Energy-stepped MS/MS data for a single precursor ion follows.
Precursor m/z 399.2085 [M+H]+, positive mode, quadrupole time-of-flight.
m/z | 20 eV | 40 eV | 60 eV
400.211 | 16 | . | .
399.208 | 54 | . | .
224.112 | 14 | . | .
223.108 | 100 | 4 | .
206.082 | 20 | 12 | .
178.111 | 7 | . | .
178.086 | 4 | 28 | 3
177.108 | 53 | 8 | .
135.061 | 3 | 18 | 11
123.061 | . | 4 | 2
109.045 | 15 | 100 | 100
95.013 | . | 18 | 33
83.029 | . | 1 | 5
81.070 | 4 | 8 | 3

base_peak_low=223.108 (C11H15N2O3+); base_peak_high=109.045 (C7H6F+)
1. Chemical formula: C23H27FN2O3
2. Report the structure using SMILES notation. O=C(NC(c1ccccc1F)C1CCCC1)C1CCN(C(=O)c2ccco2)CC1
3. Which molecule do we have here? N-[cyclopentyl(2-fluorophenyl)methyl]-1-(furan-2-carbonyl)piperidine-4-carboxamide
